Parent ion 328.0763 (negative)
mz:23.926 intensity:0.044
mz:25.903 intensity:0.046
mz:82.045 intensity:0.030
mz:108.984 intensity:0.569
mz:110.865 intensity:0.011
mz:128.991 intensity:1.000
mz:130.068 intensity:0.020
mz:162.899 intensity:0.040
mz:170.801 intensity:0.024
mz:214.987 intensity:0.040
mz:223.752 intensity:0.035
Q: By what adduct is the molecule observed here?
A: [M-H]-
Q: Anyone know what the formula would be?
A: C15H17ClFNO4
Q: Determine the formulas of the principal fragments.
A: 128.991 C6H3ClF-; 108.984 C6H2Cl-
Q: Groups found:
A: ester, amide, benzene ring, aryl fluoride, aryl chloride
Q: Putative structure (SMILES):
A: c1(C2OCCC2NC(=O)CC(=O)OCC)ccc(Cl)c(F)c1
Q: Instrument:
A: Bruker timsTOF Pro 2
Q: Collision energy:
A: 60 eV
Q: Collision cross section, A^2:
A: 184.7
